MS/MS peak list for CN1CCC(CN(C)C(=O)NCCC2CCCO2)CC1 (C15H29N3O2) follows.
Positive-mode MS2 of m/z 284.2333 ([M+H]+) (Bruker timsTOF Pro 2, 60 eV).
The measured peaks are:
{"data": [[69.071,2,"C5H9+"],[70.065,4,"C4H8N+"],[79.054,4,"C6H7+"],[81.070,3,"C6H9+"],[82.065,12,"C5H8N+"],[83.073,9,"C5H9N+"],[84.081,6,"C5H10N+"],[97.065,2,"C6H9O+"],[110.097,6,"C7H12N+"],[112.113,100,"C7H14N+"]]}
CCS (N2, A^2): 169.9
